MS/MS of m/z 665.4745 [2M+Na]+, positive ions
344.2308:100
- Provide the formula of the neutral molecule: C18H31N3O2
- Give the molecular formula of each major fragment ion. 344.2308 C18H31N3NaO2+
- Which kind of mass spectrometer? Bruker timsTOF Pro 2
- CE: stepped 20/40/60 eV
- Collision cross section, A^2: 272.9
